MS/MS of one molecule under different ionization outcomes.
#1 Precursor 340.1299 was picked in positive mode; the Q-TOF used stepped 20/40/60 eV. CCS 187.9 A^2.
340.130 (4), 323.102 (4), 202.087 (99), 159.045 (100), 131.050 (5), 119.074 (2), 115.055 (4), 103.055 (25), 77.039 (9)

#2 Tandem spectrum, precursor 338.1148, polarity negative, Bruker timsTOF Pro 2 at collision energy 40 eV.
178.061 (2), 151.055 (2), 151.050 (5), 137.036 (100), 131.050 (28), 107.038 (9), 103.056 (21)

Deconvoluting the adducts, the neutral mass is 339.1226 from 340.1299 as [M+H]+; 339.1221 from 338.1148 as [M-H]-.
{"formula": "C18H17N3O4", "fragments": "from the [M-H]- precursor, 151.050 C7H7N2O2-, 137.036 C6H5N2O2-, 131.050 C9H7O-, 107.038 C6H5NO-, 103.056 C8H7-", "smiles": "Cc1c(C(=O)NCCNc2ccc([N+](=O)[O-])cc2)oc2ccccc12"}
